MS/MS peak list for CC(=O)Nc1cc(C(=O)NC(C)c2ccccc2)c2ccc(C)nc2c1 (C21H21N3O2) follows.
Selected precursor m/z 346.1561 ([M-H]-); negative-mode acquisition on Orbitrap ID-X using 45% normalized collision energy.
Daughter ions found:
131.061|2; 157.076|100 [C10H9N2-]; 199.087|93 [C12H11N2O-]; 276.113|4; 304.145|12 [C19H18N3O-]; 346.156|3 [C21H20N3O2-]
